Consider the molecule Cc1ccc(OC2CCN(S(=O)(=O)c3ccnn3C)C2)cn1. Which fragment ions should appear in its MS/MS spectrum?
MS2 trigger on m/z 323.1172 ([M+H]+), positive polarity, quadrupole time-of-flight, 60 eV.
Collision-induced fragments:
67.042:9 C4H5N+ | 80.050:6 C5H6N+ | 82.065:15 C5H8N+ | 92.049:4 C6H6N+ | 94.029:10 C5H4NO+ | 97.040:8 | 109.053:3 | 110.060:100 C6H8NO+ | 145.007:3 C4H5N2O2S+
Ion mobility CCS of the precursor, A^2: 170.9
